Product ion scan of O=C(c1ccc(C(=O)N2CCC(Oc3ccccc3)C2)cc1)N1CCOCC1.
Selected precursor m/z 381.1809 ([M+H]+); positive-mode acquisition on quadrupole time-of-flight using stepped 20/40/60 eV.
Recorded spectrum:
30-100% | 218.0818, 381.1819
5-30% | 105.0340, 162.0920, 103.0183, 146.0604
0-5% | 91.0547, 104.0259, 77.0386, 190.0866, 294.1128, 174.0558, 287.1385, 119.0496, 160.0764, 118.0653
